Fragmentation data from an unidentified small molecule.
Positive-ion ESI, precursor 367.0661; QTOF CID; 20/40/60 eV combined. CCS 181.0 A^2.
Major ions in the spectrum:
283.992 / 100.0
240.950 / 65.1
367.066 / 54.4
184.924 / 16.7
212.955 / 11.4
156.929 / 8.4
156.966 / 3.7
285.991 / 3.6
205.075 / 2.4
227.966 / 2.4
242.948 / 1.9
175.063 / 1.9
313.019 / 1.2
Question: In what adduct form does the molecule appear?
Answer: [M+H]+
Question: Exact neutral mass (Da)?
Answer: 366.0579
Question: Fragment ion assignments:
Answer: 283.992 C11H11BrNO3+; 240.950 C9H6BrO3+; 212.955 C8H6BrO2+; 184.924 C6H2BrO2+; 156.966 C6H6Br+; 156.929 C5H2BrO+
Question: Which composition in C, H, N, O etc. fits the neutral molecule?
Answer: C16H19BrN2O3
Question: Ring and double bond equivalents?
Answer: 8
Question: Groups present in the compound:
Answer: amide, tertiary amine, benzene ring, aryl bromide
Question: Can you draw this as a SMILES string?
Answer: c12cc(C(=O)NCCN3CC=CCC3)cc(Br)c1OCCO2
